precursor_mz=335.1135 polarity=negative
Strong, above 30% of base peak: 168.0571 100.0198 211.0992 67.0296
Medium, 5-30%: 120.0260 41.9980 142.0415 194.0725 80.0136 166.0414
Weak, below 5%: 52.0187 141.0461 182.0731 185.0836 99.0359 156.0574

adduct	[M-H]-
formula	C13H16F4N4O2
diagnostic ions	41.9980 = cyanate
groups	amide; piperazine; pyrimidine; trifluoromethyl; aryl fluoride
smiles	Cc1nc(N2CCN(C(=O)CCC(F)(F)F)CC2)[nH]c(=O)c1F
name	5-fluoro-6-methyl-2-[4-(4,4,4-trifluorobutanoyl)piperazin-1-yl]-3,4-dihydropyrimidin-4-one
instrument	Orbitrap ID-X
collision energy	NCE 60
